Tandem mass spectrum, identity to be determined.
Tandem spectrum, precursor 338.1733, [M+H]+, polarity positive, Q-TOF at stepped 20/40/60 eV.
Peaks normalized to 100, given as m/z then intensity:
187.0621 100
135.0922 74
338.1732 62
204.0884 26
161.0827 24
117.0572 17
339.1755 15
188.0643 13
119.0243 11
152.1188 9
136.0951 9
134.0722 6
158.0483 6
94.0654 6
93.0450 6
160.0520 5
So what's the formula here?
C17H19N7O
Q: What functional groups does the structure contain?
urea; pyridine; pyrazole
Top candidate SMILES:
Cn1ncc2c1CCCC2NC(=O)Nc1ccc(-n2cccn2)nc1
Name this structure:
3-(1-methyl-4,5,6,7-tetrahydro-1H-indazol-4-yl)-1-[6-(1H-pyrazol-1-yl)pyridin-3-yl]urea
